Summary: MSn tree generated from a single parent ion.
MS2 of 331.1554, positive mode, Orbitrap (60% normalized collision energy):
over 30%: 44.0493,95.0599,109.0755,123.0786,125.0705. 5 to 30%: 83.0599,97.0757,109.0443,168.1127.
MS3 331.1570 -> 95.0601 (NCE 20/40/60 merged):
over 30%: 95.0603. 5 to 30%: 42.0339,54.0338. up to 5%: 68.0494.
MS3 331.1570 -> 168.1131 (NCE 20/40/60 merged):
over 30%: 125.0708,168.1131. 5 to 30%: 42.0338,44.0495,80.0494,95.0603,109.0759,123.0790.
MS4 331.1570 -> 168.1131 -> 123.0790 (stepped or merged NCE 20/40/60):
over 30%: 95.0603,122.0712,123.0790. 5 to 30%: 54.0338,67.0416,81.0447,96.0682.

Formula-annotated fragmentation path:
C17H20FN4O2+ -(C12H13FN2O2)-> C5H7N2+
C17H20FN4O2+ -(C9H6FNO)-> C8H14N3O+ -(C2H5O)-> C6H9N3+
{"adduct": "[M+H-H2O]+", "formula": "C17H21FN4O3", "smiles": "Cn1cc(C2CN(C(=O)NCc3ccc(CO)c(F)c3)CCO2)cn1"}
